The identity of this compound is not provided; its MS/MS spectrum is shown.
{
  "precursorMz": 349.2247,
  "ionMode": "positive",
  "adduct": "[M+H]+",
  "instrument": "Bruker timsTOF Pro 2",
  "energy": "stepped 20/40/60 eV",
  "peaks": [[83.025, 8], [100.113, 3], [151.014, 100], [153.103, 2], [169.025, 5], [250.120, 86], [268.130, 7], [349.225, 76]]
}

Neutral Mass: 348.2161
Precursor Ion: C18H29N4O3+
Formula: C18H28N4O3
Rdbe: 7
Smiles: C1CN(C(=O)c2nn(C)c(C(=O)N3CCC(C)(C)C3)c2O)CC1(C)C
Name: 3,5-bis(3,3-dimethylpyrrolidine-1-carbonyl)-1-methyl-1H-pyrazol-4-ol
